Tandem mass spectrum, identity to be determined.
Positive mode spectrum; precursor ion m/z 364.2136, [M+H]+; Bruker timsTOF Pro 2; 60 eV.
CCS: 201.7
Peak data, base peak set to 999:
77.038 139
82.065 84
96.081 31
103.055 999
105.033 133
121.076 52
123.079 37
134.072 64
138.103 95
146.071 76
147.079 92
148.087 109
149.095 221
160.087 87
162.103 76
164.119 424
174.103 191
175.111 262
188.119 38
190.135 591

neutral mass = 363.2059
precursor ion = C21H26N5O+
fragments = 190.135 C11H16N3+; 174.103 C10H12N3+; 164.119 C9H14N3+; 160.087 C9H10N3+; 148.087 C8H10N3+; 138.103 C7H12N3+; 82.065 C5H8N+; 77.038 C6H5+
diagnostic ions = 77.038 = phenyl
formula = C21H25N5O
rdbe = 12
groups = tertiary amine, aniline nitrogen, benzene ring, piperazine, pyrimidine
smiles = CC(C)c1ccnc(N2CCN(Cc3ncc(-c4ccccc4)o3)CC2)n1
